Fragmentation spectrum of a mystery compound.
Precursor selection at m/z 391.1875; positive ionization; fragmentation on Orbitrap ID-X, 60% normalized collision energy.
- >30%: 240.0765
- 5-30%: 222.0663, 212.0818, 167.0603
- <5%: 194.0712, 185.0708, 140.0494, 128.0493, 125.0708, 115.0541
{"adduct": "[M+H]+", "formula": "C21H22N6O2", "smiles": "O=C(c1cnn2c(-c3ccccc3)ccnc12)N1CCC(N2CCNC2=O)CC1"}
